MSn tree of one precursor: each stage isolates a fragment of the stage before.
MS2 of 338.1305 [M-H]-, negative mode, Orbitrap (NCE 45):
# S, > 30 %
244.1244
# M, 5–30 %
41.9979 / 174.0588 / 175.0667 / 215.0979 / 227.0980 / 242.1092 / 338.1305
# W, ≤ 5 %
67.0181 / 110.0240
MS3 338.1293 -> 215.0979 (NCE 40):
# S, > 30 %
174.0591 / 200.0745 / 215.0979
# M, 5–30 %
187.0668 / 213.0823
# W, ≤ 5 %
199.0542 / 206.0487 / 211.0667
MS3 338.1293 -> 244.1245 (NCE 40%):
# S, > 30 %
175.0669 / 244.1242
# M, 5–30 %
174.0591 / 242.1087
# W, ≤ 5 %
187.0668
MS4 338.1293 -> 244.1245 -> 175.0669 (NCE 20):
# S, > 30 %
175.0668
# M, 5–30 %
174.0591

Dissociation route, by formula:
C19H17FN3O2- -(C6H5NO2)-> C13H12FN2-
C19H17FN3O2- -(C5H2O2)-> C14H15FN3- -(C4H7N)-> C10H8FN2-
1. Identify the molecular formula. C19H18FN3O2
2. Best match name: 3-[3-(4-FLUOROPHENYL)-1H-PYRAZOL-5-YL]-1-(FURAN-3-CARBONYL)PIPERIDINE
3. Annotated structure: c1(C2CCCN(C(=O)c3ccoc3)C2)cc(-c2ccc(F)cc2)n[nH]1
